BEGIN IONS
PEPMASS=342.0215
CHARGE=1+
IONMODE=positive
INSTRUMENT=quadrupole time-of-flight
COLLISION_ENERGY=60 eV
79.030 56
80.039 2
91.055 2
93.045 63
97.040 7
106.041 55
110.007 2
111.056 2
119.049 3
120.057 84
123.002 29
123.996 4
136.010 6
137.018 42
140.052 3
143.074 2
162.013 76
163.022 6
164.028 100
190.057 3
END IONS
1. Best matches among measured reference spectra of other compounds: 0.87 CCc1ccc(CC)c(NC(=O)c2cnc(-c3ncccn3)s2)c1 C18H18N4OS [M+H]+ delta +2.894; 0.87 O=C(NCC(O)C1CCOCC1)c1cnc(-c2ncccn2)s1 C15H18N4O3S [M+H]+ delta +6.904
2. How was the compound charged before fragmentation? [M+H]+
3. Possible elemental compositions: C15H8ClN5OS (+1.2 ppm), C9H9F2N3O7S (+3.8 ppm), C12H8FN3O6S (+7.2 ppm); 108 CHNOPSFCl formulas within 10 ppm
4. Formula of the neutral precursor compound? C15H8ClN5OS
5. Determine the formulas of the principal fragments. 164.028 C7H6N3S+; 162.013 C7H4N3S+
6. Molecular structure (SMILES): N#Cc1ccc(NC(=O)c2cnc(-c3ncccn3)s2)cc1Cl
